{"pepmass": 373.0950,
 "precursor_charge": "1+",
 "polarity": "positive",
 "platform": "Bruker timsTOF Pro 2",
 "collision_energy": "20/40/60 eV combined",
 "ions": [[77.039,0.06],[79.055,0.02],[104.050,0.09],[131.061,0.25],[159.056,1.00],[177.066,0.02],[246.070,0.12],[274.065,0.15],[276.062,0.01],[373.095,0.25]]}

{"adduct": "[M+H]+", "formula": "C15H15F3N4O2S", "smiles": "Cc1ccn2cc(C(=O)N3CSCC3C(=O)NCC(F)(F)F)nc2c1"}
